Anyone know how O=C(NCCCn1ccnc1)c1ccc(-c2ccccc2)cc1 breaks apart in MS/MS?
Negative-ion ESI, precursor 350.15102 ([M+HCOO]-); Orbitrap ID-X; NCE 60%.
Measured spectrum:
41.99802:2[CNO-] 44.99767:100 67.02956:62[C3H3N2-]
